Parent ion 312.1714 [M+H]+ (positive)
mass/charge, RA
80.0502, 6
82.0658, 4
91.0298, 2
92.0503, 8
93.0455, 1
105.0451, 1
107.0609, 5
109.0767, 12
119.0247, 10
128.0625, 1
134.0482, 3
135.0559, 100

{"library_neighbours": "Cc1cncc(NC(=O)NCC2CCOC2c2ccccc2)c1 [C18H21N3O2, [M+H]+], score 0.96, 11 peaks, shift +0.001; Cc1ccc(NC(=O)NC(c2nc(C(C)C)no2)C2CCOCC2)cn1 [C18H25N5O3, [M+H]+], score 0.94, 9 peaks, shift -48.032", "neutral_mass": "311.1634", "candidate_formulas": "C10H23ClFN7O (+1.5 ppm), C9H23FN7O2P (+2.0 ppm), C18H21N3O2 (+2.4 ppm), C13H21F4N3O (+6.6 ppm), C15H25N3O2S (-8.4 ppm); 24 CHNOPSFCl formulas within 10 ppm", "formula": "C18H21N3O2", "fragments": "135.0559 C7H7N2O+, 119.0247 C6H3N2O+, 109.0767 C6H9N2+, 107.0609 C6H7N2+, 92.0503 C6H6N+, 82.0658 C5H8N+, 80.0502 C5H6N+", "smiles": "O1CCC(CNC(=O)Nc2ccc(C)nc2)C1c1ccccc1", "instrument": "Bruker timsTOF Pro 2", "collision_energy": "60 eV", "ccs": "175.9"}
